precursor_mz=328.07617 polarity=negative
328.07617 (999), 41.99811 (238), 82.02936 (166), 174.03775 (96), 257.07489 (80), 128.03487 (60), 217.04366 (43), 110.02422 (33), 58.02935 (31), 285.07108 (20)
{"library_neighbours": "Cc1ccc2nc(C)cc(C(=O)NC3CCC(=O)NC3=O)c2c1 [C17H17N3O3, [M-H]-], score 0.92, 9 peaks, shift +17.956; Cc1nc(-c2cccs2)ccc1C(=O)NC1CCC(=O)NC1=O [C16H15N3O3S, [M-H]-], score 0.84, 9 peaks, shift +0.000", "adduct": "[M-H]-", "formula": "C16H15N3O3S", "fragments": "174.03775 C10H8NS-, 82.02936 C4H4NO-, 41.99811 CNO-", "diagnostic_ions": "41.99811 = cyanate", "smiles": "Cc1csc(-c2cccc(C(=O)NC3CCC(=O)NC3=O)c2)n1", "instrument": "Orbitrap ID-X", "collision_energy": "NCE 20/45/60 merged"}
